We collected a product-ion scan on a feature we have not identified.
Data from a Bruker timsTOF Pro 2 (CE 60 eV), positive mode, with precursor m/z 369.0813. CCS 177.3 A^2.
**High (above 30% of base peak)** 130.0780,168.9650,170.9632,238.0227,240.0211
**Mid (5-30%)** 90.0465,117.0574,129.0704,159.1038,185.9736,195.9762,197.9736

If [M+H]+ is correct, the neutral compound is 369.0813 - 1.0073 = 368.0740 Da.
The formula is C16H21BrN2O3 (+1.3 ppm, RDBE 7).
Observed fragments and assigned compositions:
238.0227 C11H13BrN+, loss of C5H9NO3
195.9762 C8H7BrN+, loss of C8H15NO3
168.9650 C7H6Br+, loss of C9H16N2O3
Verdict: CC(C(=O)O)N(C)C(=O)C(c1cccc(Br)c1)N1CCCC1 (formula C16H21BrN2O3).
